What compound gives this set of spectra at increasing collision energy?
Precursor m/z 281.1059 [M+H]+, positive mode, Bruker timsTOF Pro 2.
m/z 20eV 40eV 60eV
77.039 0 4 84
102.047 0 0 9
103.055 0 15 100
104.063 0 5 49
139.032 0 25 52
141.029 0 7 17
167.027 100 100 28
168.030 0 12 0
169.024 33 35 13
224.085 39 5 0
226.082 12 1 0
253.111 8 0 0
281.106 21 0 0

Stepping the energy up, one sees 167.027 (C9H8ClO+) lose its lead to 103.055 (C8H7+).
Determine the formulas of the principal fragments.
224.085 C12H15ClNO+; 167.027 C9H8ClO+; 139.032 C8H8Cl+; 104.063 C8H8+; 103.055 C8H7+; 77.039 C6H5+
Proposed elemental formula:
C14H17ClN2O2
Predicted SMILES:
Cc1cc(Cl)c(C(=O)N2CC(=O)NC(C)C2)cc1C
